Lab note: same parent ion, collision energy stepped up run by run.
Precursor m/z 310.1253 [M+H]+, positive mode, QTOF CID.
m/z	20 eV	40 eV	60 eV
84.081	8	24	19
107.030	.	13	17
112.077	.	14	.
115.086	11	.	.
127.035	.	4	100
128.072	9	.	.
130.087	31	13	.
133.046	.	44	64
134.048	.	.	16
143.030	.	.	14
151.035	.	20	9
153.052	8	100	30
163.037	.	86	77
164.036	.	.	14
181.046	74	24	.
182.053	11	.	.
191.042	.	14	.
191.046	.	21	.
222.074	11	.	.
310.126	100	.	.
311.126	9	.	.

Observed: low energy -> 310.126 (C16H18F2NO3+) base peak; high energy -> 127.035 (C7H5F2+) base peak.
{"fragments": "222.074 C12H10F2NO+, 181.046 C10H7F2O+, 163.037 C10H5F2+, 153.052 C9H7F2+, 151.035 C9H5F2+, 130.087 C6H12NO2+, 127.035 C7H5F2+, 112.077 C6H10NO+", "formula": "C16H17F2NO3", "name": "1-[2-(2,4-difluorophenyl)cyclopropanecarbonyl]piperidine-4-carboxylic acid", "smiles": "O=C(O)C1CCN(C(=O)C2CC2c2ccc(F)cc2F)CC1"}
